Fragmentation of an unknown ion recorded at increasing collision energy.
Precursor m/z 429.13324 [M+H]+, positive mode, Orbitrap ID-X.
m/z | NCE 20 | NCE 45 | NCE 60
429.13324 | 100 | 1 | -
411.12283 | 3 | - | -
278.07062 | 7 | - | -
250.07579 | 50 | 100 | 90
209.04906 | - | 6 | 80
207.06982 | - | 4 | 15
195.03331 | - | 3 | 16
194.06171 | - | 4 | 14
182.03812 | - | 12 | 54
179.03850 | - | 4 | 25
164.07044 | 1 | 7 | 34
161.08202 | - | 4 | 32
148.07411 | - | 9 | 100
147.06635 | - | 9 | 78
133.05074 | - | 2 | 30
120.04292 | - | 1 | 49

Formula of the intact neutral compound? C19H20N6O4S
Report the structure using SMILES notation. O=C(Cn1nc2c(N3CCSCC3)nccn2c1=O)Nc1ccc2c(c1)OCCO2
